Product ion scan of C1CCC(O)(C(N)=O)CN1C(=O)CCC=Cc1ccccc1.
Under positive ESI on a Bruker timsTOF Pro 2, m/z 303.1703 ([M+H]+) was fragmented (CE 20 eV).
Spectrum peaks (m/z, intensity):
| m/z | rel. int. |
|---|---|
| 100.0763 | 7 |
| 117.0707 | 7 |
| 127.0875 | 12 |
| 128.0711 | 2 |
| 145.0981 | 92 |
| 258.1495 | 13 |
| 303.1714 | 100 |
